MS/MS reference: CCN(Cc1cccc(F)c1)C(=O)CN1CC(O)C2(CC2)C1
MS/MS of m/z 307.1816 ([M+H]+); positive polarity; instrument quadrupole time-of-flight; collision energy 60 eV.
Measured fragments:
68.050  3.2, 77.039  28.1, 79.055  30.2, 80.050  20.0, 81.071  8.4
83.030  17.2, 91.055  9.4, 92.050  3.8, 93.058  31.0, 96.081  14.3
98.097  3.1, 106.066  3.7, 107.073  4.1, 108.081  18.3, 109.045  100.0
126.092  11.8
Ion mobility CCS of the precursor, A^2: 176.1
